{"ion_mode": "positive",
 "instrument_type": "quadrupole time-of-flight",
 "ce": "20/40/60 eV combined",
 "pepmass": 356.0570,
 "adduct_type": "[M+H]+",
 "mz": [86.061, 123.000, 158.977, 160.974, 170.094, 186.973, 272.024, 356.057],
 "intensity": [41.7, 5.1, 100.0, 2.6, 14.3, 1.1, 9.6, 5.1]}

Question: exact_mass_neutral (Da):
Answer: 355.0490
Question: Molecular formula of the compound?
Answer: C15H15Cl2N3O3
Question: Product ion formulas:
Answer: 170.094 C7H12N3O2+, 158.977 C7H5Cl2+, 86.061 C4H8NO+
Question: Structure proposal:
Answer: Cc1noc(C2COCCN2C(=O)Cc2c(Cl)cccc2Cl)n1
Question: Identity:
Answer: 2-(2,6-dichlorophenyl)-1-[3-(3-methyl-1,2,4-oxadiazol-5-yl)morpholin-4-yl]ethan-1-one
